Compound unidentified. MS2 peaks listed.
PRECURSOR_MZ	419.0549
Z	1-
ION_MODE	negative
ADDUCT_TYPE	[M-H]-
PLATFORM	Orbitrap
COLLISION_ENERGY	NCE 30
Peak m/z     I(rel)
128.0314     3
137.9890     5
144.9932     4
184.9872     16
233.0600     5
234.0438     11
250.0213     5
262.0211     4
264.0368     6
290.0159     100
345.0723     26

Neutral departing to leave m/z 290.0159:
C6H5F2N
Determine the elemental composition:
C19H15ClF2N4OS
Unsaturation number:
13
Candidate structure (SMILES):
O=C(CSc1cc(NCc2ccc(Cl)cc2)ncn1)Nc1cc(F)ccc1F
